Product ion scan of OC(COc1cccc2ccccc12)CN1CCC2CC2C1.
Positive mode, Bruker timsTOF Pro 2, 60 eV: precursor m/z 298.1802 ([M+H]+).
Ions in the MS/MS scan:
79.054:47 81.070:37 86.060:34 110.096:41 115.054:50 127.055:100 128.062:61 129.070:51 153.070:41 154.077:25 155.085:43 165.070:27
Collision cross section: 169.3
